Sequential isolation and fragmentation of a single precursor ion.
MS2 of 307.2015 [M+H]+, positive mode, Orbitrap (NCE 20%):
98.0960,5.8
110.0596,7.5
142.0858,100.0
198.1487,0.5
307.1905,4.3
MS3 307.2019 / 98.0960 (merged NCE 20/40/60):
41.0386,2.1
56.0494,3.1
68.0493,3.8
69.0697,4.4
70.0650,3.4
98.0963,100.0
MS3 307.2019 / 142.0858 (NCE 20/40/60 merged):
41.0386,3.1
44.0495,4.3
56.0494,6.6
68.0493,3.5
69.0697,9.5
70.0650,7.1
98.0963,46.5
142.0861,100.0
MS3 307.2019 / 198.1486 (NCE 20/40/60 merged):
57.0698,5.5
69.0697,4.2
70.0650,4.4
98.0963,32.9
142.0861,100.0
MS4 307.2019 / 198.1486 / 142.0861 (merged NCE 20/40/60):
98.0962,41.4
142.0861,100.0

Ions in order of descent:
C17H27N2O3+, minus C11H15NO3 gives C6H12N+
C17H27N2O3+, minus C10H15NO gives C7H12NO2+
C17H27N2O3+, minus C6H7NO gives C11H20NO2+, minus C4H8 gives C7H12NO2+
What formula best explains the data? C17H26N2O3. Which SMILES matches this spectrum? CC(C)(C)OC(=O)N1CCC(COc2ccncc2C)CC1.
